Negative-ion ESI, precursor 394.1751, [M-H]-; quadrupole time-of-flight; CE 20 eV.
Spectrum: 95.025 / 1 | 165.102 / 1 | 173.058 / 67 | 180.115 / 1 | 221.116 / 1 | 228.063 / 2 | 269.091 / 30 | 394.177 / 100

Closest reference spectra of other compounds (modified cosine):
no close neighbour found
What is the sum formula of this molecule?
C20H24F3N3O2
Give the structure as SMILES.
FC(F)(F)c1cccc(C(C)Cc2nc(CC(=O)NC3CCCCC3)no2)c1
Compound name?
N-cyclohexyl-2-(5-{2-[3-(trifluoromethyl)phenyl]propyl}-1,2,4-oxadiazol-3-yl)acetamide
